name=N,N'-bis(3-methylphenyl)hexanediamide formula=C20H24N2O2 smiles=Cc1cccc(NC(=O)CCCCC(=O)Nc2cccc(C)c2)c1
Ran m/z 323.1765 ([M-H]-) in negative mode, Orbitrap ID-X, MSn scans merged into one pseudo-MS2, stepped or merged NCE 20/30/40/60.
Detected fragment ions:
- strong (>30%): 83.0500 [C5H7O-] 106.0660 [C7H8N-] 323.1757 [C20H23N2O2-]
- medium (5-30%): 81.0342 [C5H5O-] 216.1027 [C13H14NO2-]
- weak (<5%): 172.1132 [C12H14N-]
